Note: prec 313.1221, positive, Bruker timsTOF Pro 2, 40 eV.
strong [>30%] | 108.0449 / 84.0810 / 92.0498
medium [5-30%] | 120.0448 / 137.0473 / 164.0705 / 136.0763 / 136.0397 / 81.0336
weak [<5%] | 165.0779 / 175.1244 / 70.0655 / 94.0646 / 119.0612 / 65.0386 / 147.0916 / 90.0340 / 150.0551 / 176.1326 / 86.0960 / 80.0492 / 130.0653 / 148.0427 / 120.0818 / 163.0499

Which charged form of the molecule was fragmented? [M+H]+
Neutral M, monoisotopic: 312.1144
Formula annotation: C14H20N2O4S
Identify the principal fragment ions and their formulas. 137.0473 C7H7NO2+, 120.0448 C7H6NO+, 108.0449 C6H6NO+, 92.0498 C6H6N+, 84.0810 C5H10N+
Indicative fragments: 84.0810 = tetrahydropyridinium (piperidine type)
Connectivity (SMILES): CCOC(=O)c1ccc(NS(=O)(=O)N2CCCCC2)cc1
